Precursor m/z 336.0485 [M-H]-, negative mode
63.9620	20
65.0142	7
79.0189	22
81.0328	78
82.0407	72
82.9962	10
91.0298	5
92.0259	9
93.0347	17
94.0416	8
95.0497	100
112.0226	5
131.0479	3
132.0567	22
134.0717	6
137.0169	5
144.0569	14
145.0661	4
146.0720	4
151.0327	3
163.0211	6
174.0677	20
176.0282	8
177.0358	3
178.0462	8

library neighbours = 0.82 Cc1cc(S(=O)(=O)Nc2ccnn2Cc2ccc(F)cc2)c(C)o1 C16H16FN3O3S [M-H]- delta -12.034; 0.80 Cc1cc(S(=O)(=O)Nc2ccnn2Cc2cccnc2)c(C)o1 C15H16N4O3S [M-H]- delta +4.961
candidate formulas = C14H15N3O3S2 (+0.9 ppm), C7H21ClN5O2PS2 (-1.5 ppm), C16H14Cl2FN3 (+2.7 ppm); 96 CHNOPSFCl formulas within 10 ppm
formula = C14H15N3O3S2
smiles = Cc1cc(S(=O)(=O)Nc2ccnn2Cc2ccsc2)c(C)o1
instrument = Bruker timsTOF Pro 2
collision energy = 60 eV
ccs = 174.0
